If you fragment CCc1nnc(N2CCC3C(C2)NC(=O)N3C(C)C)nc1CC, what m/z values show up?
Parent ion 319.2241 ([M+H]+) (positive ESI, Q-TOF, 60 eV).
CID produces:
strong (>30%): 107.061 [C6H7N2+] 165.114 [C8H13N4+] 217.145 [C12H17N4+] 80.050 [C5H6N+] 260.151 [C13H18N5O+] 78.034 [C5H4N+] 82.065 [C5H8N+] 94.053 [C5H6N2+]
CCS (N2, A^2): 173.6
